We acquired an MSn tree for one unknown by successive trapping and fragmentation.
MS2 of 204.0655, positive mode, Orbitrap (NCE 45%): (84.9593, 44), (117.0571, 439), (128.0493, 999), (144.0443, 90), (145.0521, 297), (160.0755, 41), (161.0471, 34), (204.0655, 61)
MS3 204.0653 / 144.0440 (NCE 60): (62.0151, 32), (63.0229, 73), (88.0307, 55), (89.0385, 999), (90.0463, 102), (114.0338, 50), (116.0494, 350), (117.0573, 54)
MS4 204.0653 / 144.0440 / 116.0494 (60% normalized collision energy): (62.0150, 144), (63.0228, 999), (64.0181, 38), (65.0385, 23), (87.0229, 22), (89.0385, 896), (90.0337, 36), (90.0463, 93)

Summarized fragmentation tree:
C11H10NO3+, minus C2H4O2 gives C9H6NO+, minus CO gives C8H6N+
ADDUCT: [M+H]+
FORMULA: C11H9NO3
SMILES: COc1cnc2ccccc2c1C(=O)O
NAME: 3-methoxyquinoline-4-carboxylic acid
